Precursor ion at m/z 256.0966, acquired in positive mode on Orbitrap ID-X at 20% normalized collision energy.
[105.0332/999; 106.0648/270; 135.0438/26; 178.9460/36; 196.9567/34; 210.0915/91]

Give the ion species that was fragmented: [M+H]+
Give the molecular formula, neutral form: C15H13NO3
Ion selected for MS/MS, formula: C15H14NO3+
Based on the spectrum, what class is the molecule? Benzenoids > Benzene and substituted derivatives > Benzoic acids and derivatives
Structure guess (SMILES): O=C(NC(C(=O)O)c1ccccc1)c1ccccc1
